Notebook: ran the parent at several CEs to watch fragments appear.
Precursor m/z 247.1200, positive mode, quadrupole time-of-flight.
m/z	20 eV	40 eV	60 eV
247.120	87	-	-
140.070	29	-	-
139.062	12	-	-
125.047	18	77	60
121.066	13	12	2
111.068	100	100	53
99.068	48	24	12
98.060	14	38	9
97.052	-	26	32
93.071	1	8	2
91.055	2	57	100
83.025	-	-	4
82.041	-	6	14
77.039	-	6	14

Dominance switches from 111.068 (C4H7N4+) to 91.055 (C7H7+) across the collision energy range.
1. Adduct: [M+H]+
2. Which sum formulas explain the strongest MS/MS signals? 139.062 C5H7N4O+; 125.047 C4H5N4O+; 121.066 C8H9O+; 111.068 C4H7N4+; 99.068 C3H7N4+; 97.052 C3H5N4+; 91.055 C7H7+; 82.041 C3H4N3+
3. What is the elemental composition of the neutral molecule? C12H14N4O2
4. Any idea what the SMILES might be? Cc1ccc(OCC(=O)Nc2nncn2C)cc1
